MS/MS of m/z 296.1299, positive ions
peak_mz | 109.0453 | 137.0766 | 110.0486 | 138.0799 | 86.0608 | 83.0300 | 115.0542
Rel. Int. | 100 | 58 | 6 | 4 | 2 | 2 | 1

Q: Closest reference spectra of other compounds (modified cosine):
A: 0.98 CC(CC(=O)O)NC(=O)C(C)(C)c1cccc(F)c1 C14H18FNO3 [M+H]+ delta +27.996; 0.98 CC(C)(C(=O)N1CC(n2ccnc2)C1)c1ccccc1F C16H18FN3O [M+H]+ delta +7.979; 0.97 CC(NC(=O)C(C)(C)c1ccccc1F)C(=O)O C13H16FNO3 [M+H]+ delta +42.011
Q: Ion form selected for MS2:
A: [M+H]+
Q: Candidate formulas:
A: C15H18FNO4 (+2.2 ppm), C15H21NO3S (-5.4 ppm), C10H18F5NO3 (+6.6 ppm), C12H22FNO4S (-9.3 ppm); 26 CHNOPSFCl formulas within 10 ppm
Q: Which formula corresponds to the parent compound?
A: C15H18FNO4
Q: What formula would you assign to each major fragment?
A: 137.0766 C9H10F+, 109.0453 C7H6F+
Q: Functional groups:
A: carboxylic acid; amide; benzene ring; morpholine; aryl fluoride
Q: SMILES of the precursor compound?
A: CC(C)(C(=O)N1CCOC(C(=O)O)C1)c1ccccc1F
Q: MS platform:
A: Bruker timsTOF Pro 2
Q: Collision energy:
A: 40 eV
Q: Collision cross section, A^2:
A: 159.4
